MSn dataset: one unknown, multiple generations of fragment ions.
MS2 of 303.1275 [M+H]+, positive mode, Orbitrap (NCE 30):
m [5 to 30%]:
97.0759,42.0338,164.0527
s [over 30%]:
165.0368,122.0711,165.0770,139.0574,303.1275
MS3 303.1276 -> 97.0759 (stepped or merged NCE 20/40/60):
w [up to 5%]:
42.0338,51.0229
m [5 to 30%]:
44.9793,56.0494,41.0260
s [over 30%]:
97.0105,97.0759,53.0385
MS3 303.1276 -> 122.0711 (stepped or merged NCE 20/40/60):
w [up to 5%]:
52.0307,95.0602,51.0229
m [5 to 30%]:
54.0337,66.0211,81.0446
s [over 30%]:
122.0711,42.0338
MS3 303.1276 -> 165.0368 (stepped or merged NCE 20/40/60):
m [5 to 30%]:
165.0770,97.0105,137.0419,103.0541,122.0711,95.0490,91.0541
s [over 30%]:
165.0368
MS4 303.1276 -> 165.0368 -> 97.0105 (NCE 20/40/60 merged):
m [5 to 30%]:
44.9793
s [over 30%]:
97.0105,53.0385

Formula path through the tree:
C15H19N4OS+ -(C10H10N2OS)-> C5H9N2+
C15H19N4OS+ -(C9H11NOS)-> C6H8N3+
C15H19N4OS+ -(C6H10N4)-> C9H9OS+ -(C4H4O)-> C5H5S+
1. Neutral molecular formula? C15H18N4OS
2. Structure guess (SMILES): Cc1nn(C)cc1C=NNC(=O)c1csc2c1CCCC2
3. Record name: N'-[(E)-(1,3-dimethyl-1H-pyrazol-4-yl)methylidene]-4,5,6,7-tetrahydro-1-benzothiophene-3-carbohydrazide
